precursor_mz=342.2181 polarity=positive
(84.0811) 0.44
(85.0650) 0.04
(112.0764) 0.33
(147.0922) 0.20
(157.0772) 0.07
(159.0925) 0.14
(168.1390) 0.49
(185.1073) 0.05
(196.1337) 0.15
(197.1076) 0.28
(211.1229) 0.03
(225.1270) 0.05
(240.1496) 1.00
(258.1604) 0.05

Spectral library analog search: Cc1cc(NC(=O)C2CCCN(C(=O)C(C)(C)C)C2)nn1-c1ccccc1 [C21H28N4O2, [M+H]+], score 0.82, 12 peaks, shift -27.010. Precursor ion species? [M+H]+. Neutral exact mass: 341.2103. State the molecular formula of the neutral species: C20H27N3O2. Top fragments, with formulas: 240.1496 C15H18N3+; 197.1076 C13H13N2+; 196.1337 C11H18NO2+; 168.1390 C10H18NO+; 159.0925 C10H11N2+; 147.0922 C9H11N2+; 112.0764 C6H10NO+; 84.0811 C5H10N+. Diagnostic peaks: 84.0811 = tetrahydropyridinium (piperidine type). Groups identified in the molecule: amide; benzene ring; indole; piperidine. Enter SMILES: Cn1ccc2ccc(NC(=O)C3CCCN(C(=O)C(C)(C)C)C3)cc21. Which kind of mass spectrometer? Bruker timsTOF Pro 2. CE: 40 eV. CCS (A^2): 188.2.
